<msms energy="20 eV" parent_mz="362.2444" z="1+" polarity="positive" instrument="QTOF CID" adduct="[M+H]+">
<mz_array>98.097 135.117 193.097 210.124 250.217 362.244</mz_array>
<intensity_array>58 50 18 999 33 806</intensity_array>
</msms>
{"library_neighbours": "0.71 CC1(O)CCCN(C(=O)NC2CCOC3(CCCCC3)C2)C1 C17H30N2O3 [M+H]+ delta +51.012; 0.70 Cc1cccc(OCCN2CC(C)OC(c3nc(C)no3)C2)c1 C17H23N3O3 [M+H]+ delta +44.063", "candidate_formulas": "C20H31N3O3 (+1.6 ppm), C18H28FN7 (-5.3 ppm), C17H35N3O3S (-7.7 ppm), C16H27N9O (+9.0 ppm); 20 CHNOPSFCl formulas within 10 ppm", "formula": "C20H31N3O3", "smiles": "CC1C(NC(=O)c2ccon2)CCCN1C(=O)CCCC1CCCCC1"}
